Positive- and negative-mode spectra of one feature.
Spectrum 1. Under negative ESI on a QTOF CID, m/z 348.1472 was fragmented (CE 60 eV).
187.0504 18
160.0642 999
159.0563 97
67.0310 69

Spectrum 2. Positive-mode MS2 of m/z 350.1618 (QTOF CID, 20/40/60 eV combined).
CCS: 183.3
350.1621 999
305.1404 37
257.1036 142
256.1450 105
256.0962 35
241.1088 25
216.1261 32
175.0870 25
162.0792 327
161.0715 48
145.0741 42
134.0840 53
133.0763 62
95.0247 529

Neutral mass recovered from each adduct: 349.1545 from 348.1472 as [M-H]-; 349.1545 from 350.1618 as [M+H]+.
1. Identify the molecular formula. C19H19N5O2
2. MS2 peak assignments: from the [M+H]+ precursor, 257.1036 C13H13N4O2+; 256.1450 C15H18N3O+; 134.0840 C8H10N2+; 133.0763 C8H9N2+; 95.0247 C4H3N2O+
3. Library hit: N-(1-{[1-(cyanomethyl)cyclopropyl]methyl}-2-oxo-1,2,3,4-tetrahydroquinolin-6-yl)-1H-pyrazole-4-carboxamide
4. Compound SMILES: C(N1C(=O)CCc2cc(NC(=O)c3cn[nH]c3)ccc21)C1(CC#N)CC1
